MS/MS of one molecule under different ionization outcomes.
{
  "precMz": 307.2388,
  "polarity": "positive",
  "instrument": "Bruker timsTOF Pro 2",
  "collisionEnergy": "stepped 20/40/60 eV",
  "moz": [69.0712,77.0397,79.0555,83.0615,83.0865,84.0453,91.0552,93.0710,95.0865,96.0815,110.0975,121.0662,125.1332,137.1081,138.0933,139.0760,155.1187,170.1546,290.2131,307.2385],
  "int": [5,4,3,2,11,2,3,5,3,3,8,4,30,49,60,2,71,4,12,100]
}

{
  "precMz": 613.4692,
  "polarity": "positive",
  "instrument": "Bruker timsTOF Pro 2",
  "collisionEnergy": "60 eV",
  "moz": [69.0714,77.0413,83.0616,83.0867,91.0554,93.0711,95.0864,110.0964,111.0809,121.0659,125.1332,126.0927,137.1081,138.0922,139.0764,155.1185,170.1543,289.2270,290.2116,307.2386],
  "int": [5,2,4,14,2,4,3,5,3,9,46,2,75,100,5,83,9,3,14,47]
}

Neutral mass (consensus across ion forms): 306.2315 from 307.2388 as [M+H]+; 306.2310 from 613.4692 as [2M+H]+
Q: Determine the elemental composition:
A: C18H30N2O2
Q: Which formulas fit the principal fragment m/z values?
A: from the [2M+H]+ precursor, 307.2386 C18H31N2O2+, 155.1185 C8H15N2O+, 138.0922 C8H12NO+, 137.1081 C8H13N2+, 125.1332 C9H17+
Q: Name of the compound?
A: N-(2-cyclopropyl-6-oxopiperidin-3-yl)-3,3,5-trimethylcyclohexane-1-carboxamide
Q: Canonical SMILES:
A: CC1CC(C(=O)NC2CCC(=O)NC2C2CC2)CC(C)(C)C1
